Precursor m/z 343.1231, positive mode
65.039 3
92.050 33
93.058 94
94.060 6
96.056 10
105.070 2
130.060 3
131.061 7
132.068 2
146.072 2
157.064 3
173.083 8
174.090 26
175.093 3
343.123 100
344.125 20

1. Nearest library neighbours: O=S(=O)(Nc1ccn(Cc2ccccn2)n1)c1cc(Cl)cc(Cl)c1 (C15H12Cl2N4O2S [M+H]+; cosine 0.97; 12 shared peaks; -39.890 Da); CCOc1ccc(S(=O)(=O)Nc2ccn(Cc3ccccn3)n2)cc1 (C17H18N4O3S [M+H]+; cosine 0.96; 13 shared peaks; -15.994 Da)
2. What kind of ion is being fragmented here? [M+H]+
3. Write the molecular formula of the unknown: C17H18N4O2S
4. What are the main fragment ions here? 96.056 C4H6N3+, 93.058 C6H7N+, 92.050 C6H6N+
5. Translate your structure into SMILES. c1ccc(Cn2ccc(NS(=O)(=O)c3ccc(CC)cc3)n2)nc1
6. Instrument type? Bruker timsTOF Pro 2
7. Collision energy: stepped 20/40/60 eV
8. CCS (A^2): 180.5
